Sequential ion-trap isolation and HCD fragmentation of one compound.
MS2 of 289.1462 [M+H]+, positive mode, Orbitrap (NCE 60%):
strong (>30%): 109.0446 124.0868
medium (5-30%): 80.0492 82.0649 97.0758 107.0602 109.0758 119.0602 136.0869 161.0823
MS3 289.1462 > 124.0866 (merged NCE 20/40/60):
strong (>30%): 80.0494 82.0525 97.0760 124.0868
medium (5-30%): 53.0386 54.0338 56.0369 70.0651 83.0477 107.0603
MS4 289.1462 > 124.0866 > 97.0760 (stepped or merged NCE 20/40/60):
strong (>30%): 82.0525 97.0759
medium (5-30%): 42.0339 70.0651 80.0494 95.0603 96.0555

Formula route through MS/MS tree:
C15H18FN4O+ -(C9H8FNO)-> C6H10N3+ -(CHN)-> C5H9N2+
Question: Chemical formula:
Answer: C15H17FN4O
Question: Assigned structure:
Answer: O=C(Cc1cccc(F)c1)Nc1cn[nH]c1C1CCNC1
Question: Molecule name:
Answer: 2-(3-fluorophenyl)-N-[5-(pyrrolidin-3-yl)-1H-pyrazol-4-yl]acetamide
